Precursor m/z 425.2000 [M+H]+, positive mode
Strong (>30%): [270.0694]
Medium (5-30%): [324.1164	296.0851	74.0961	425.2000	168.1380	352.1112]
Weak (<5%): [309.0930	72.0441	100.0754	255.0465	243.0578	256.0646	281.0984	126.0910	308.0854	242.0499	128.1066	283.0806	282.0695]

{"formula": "C23H28N4O2S", "precursor_ion": "C23H29N4O2S+", "fragments": "324.1164 C18H18N3OS+; 296.0851 C16H14N3OS+; 270.0694 C14H12N3OS+", "rdbe": "12", "smiles": "CCN(CC)C(=O)C1CCN(c2nc3ccc(-c4cccc(OC)c4)nc3s2)CC1", "name": "N,N-DIETHYL-1-[5-(3-METHOXYPHENYL)-[1,3]THIAZOLO[5,4-B]PYRIDIN-2-YL]PIPERIDINE-4-CARBOXAMIDE", "instrument": "Orbitrap ID-X", "collision_energy": "NCE 60"}
